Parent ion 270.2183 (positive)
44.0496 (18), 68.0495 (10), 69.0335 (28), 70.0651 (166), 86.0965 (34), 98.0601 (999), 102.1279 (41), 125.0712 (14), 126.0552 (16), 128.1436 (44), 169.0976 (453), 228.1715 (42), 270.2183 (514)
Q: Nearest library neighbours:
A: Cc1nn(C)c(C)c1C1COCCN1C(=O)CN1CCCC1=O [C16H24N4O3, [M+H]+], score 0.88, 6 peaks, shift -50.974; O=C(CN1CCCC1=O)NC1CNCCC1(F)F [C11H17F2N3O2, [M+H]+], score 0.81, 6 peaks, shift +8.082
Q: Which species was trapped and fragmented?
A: [M+H]+
Q: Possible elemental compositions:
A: C14H27N3O2 (+2.6 ppm)
Q: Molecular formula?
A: C14H27N3O2
Q: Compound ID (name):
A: pramiracetam
Q: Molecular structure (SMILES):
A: CC(C)N(CCNC(=O)CN1CCCC1=O)C(C)C
Q: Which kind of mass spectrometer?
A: Orbitrap ID-X
Q: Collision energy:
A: stepped or merged NCE 20/30/45/60
